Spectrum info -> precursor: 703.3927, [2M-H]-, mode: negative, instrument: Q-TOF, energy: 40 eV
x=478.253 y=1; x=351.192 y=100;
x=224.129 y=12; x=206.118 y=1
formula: C18H28N2O5
fragments: 351.192 C18H27N2O5-, 224.129 C12H18NO3-
smiles: O=C(O)CC1CN(C(=O)C2CC(=O)N(C3CCCCCC3)C2)CCO1
